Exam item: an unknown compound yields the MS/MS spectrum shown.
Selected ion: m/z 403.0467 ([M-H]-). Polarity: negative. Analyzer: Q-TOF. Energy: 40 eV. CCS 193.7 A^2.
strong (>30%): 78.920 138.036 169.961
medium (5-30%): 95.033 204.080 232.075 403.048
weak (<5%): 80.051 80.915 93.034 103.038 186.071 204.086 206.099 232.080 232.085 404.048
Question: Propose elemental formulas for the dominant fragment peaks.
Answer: 232.080 C13H11FNO2-; 206.099 C12H13FNO-; 186.071 C12H9FN-; 169.961 C6H5BrN-; 138.036 C7H5FNO-; 93.034 C6H5O-; 78.920 Br-
Question: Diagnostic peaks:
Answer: 78.920 = bromide
Question: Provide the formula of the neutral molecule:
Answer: C19H18BrFN2O2
Question: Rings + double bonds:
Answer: 11
Question: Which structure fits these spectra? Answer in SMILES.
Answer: O=C(Nc1cccc(Br)c1)C1CCN(C(=O)c2ccc(F)cc2)CC1
